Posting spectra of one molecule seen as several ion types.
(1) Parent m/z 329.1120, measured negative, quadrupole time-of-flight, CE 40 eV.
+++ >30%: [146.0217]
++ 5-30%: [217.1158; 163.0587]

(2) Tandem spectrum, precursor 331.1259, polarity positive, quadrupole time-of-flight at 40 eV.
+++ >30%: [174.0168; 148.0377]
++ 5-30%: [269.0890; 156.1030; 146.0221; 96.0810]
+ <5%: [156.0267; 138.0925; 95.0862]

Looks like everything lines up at 330.1193 from 329.1120 as [M-H]-, 330.1186 from 331.1259 as [M+H]+ neutral.
{"formula": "C15H17F3N2O3", "fragments": "from the [M+H]+ precursor, 269.0890 C13H12F3N2O+, 174.0168 C7H3F3NO+, 148.0377 C6H5F3N+, 146.0221 C6H3F3N+, 96.0810 C6H10N+", "smiles": "O=C(O)CCC1CCCN(C(=O)c2ccncc2C(F)(F)F)C1"}
